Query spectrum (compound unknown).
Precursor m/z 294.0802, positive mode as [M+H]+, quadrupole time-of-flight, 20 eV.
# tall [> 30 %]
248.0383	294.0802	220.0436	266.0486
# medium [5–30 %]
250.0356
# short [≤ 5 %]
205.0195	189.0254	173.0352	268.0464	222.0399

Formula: C14H15NO4S
Groups: ester; methoxy; benzene ring; thiazole
Smiles: CCOC(=O)c1nc(-c2ccc(OC)c(OC)c2)cs1
